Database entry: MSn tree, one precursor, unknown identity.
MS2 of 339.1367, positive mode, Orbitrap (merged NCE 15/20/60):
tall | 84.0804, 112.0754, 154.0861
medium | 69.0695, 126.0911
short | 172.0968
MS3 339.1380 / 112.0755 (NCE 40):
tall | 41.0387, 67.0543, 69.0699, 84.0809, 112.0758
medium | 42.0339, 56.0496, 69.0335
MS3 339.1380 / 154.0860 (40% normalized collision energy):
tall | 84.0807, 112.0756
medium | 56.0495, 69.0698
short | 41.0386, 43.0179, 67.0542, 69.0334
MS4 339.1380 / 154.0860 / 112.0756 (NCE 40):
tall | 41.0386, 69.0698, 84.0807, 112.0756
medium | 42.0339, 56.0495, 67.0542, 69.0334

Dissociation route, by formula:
C16H23N2O4S+, minus C10H13NO3S gives C6H10NO+
C16H23N2O4S+, minus C8H11NO2S gives C8H12NO2+, minus C2H2O gives C6H10NO+
Adduct: [M+H]+
Formula: C16H22N2O4S
Smiles: CC(=O)N1CCCC(C(=O)NS(=O)(=O)c2ccc(C)c(C)c2)C1
